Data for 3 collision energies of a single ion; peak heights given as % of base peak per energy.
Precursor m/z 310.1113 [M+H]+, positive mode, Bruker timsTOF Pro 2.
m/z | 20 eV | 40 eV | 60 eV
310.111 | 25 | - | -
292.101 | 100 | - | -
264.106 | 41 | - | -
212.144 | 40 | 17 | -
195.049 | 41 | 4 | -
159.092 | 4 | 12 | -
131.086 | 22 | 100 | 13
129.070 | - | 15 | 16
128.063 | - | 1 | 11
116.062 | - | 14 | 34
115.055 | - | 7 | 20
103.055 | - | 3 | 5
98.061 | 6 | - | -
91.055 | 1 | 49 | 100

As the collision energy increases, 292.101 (C15H18NO3S+) gives way to 91.055 (C7H7+) as the dominant ion.
formula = C15H19NO4S
smiles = C1CCCc2cc(S(=O)(=O)N3CCC(C(=O)O)C3)ccc21
